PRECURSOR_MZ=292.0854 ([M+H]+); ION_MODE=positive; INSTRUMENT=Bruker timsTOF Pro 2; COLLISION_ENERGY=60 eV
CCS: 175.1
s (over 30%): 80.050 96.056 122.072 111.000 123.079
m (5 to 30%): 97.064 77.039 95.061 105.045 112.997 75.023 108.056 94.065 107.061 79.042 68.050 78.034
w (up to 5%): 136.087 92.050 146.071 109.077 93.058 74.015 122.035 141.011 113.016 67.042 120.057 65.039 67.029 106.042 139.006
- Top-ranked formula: C14H14ClN3O2
- Translate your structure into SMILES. c1cc(OCC(=O)Nc2cc(C3CC3)n[nH]2)ccc1Cl
